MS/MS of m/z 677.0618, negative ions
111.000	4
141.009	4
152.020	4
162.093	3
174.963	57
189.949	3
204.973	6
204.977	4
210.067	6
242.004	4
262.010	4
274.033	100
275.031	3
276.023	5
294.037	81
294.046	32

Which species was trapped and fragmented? [2M-H]-
Give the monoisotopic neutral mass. 339.0343
Which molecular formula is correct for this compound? C12H15ClFNO5S
Fragmentation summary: 242.004 C10H9ClNO2S-; 204.973 C7H6ClO3S-
Annotated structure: COc1c(C(=O)O)cc(Cl)cc1S(=O)(=O)NCC(C)(C)F
Instrument: Bruker timsTOF Pro 2
Collision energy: 60 eV
CCS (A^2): 235.2
